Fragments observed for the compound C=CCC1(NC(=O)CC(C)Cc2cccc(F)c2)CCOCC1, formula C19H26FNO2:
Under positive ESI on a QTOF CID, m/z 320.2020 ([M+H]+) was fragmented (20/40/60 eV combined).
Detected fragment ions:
# strong (over 30%)
196.1138 [C11H15FNO+] 179.0874 [C11H12FO+] 109.0454 [C7H6F+]
# medium (5 to 30%)
320.2027 [C19H27FNO2+] 161.0766 [C11H10F+] 146.0531 [C10H7F+] 81.0706 [C6H9+] 79.0550
# weak (up to 5%)
151.0925 [C10H12F+] 142.1230 [C8H16NO+] 125.0965 [C8H13O+] 91.0550
